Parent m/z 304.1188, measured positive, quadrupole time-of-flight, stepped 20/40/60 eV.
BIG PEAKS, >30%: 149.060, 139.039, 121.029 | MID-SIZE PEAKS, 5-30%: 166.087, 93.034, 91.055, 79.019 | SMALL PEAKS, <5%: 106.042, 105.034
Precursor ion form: [M+H]+. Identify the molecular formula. C16H17NO5. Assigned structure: COc1ccc(C)cc1C(=O)NCc1cc(C(=O)O)c(C)o1. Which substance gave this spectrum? 5-{[(2-methoxy-5-methylphenyl)formamido]methyl}-2-methylfuran-3-carboxylic acid.
